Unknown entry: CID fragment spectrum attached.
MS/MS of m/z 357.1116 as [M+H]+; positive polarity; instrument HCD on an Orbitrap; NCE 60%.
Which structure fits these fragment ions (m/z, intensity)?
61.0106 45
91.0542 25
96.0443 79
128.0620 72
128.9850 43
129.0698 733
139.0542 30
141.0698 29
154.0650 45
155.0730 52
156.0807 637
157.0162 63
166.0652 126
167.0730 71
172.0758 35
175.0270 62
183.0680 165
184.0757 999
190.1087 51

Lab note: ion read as [M+H]+, so M = 357.1116 - 1.0073 = 356.1043 Da.
55 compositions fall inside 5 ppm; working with C18H17ClN4O2 (+0.9 ppm; RDBE 12).
Key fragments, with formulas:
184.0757 C12H10NO+, loss of C6H8ClN3O
167.0730 C12H9N+, loss of C6H9ClN3O2
166.0652 C12H8N+, loss of C6H10ClN3O2
157.0162 C6H6ClN2O+, loss of C12H12N2O
156.0807 C11H10N+, loss of C7H8ClN3O2
155.0730 C11H9N+, loss of C7H9ClN3O2
96.0443 C5H6NO+, loss of C13H12ClN3O
Annotation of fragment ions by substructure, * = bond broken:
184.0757 *Cc1cccnc1Oc1ccccc1
157.0162 *C(=O)c1nn(CC)cc1Cl
96.0443 *Oc1ncccc1*
Compound: 4-CHLORO-1-ETHYL-N-[(2-PHENOXYPYRIDIN-3-YL)METHYL]-1H-PYRAZOLE-3-CARBOXAMIDE. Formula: C18H17ClN4O2. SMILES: CCn1cc(Cl)c(C(=O)NCc2cccnc2Oc2ccccc2)n1.
